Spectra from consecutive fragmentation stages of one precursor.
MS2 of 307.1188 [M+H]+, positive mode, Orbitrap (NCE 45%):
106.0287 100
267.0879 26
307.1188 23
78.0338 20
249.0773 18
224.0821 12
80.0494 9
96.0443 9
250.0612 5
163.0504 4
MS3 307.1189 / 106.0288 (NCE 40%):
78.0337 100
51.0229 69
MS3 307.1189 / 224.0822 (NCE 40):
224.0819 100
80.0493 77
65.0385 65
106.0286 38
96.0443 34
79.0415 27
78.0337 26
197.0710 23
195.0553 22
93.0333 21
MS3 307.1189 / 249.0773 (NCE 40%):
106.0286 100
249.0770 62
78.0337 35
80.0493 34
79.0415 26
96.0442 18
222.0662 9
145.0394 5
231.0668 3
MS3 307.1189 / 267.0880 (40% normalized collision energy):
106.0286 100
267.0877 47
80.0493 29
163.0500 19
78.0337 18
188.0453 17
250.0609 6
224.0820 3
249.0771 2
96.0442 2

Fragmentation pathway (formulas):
C17H15N4O2+, minus C11H11N3O gives C6H4NO+
C17H15N4O2+, minus C3H6O gives C14H9N4O+
C17H15N4O2+, minus C3H4 gives C14H11N4O2+
formula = C17H14N4O2
smiles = n1cccc(C(=O)Nc2ccc3ncn(C4CC4)c(=O)c3c2)c1
